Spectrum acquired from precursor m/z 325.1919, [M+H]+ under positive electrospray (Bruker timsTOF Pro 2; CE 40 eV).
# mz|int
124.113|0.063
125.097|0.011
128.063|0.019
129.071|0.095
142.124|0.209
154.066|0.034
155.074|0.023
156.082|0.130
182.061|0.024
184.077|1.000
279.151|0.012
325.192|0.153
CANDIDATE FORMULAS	C20H24N2O2 (+2.6 ppm), C10H22F2N8O2 (+3.8 ppm), C17H28ClF3 (+4.5 ppm), C15H25ClN6 (+5.2 ppm), C17H28N2O2S (-7.8 ppm); 28 CHNOPSFCl formulas within 10 ppm
FORMULA	C20H24N2O2
FRAGMENTS	184.077 C12H10NO+; 156.082 C11H10N+; 142.124 C8H16NO+
RDBE	10
SMILES	CCC1(CO)CCN(C(=O)c2cncc(-c3ccccc3)c2)CC1
